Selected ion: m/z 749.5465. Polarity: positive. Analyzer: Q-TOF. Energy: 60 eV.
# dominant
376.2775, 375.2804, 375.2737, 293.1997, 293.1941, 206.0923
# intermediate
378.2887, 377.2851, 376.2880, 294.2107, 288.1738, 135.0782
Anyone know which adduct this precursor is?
[2M+H]+
Give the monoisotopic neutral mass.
374.2682
Assigned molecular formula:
C21H34N4O2
Identify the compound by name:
1-[6-(cyclopentylmethoxy)pyrazin-2-yl]-N-(3-methylbutan-2-yl)piperidine-4-carboxamide
Structure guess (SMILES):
CC(C)C(C)NC(=O)C1CCN(c2cncc(OCC3CCCC3)n2)CC1
